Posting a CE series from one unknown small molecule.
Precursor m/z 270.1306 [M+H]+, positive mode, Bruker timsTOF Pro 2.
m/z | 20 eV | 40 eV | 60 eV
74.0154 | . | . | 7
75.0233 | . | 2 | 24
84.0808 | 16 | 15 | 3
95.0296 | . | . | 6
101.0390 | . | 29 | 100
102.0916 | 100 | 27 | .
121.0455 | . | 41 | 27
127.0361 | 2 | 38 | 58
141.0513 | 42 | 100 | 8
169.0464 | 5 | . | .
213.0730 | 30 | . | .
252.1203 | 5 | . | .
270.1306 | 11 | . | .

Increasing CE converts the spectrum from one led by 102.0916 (C5H12NO+) to one led by 101.0390 (C8H5+).
Fragment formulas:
213.0730 C11H11F2O2+; 141.0513 C8H7F2+; 127.0361 C7H5F2+; 102.0916 C5H12NO+; 101.0390 C8H5+; 84.0808 C5H10N+; 75.0233 C6H3+
Identify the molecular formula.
C14H17F2NO2
Compound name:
N-cyclopropyl-3-(2,6-difluorophenyl)-N-(2-hydroxyethyl)propanamide
Connectivity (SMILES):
O=C(CCc1c(F)cccc1F)N(CCO)C1CC1
